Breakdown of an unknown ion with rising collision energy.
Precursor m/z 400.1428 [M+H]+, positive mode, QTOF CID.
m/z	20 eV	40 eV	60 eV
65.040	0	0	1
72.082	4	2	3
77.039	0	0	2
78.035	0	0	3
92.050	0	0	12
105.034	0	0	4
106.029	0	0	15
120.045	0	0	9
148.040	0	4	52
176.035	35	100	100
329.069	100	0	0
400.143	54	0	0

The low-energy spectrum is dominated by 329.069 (C17H14ClN2O3+), the high-energy spectrum by 176.035 (C9H6NO3+).
Assigned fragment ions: 329.069 C17H14ClN2O3+; 176.035 C9H6NO3+; 148.040 C8H6NO2+; 106.029 C6H4NO+; 92.050 C6H6N+
What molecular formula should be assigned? C21H22ClN3O3
Structure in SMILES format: O=C1COc2cc(C(=O)NCC(c3cccc(Cl)c3)N3CCCC3)ccc2N1
